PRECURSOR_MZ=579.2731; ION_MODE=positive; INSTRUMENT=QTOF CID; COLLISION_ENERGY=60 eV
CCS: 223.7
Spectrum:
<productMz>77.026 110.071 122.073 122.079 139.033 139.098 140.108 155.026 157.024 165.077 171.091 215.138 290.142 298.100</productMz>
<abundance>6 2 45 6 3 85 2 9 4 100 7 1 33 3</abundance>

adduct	[2M+H]+
neutral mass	289.1339
precursor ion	C28H33F2N10O2+
formula	C14H16FN5O
rdbe	9
smiles	O=C(NCc1cccc(F)c1)NCc1nnc2n1CCC2
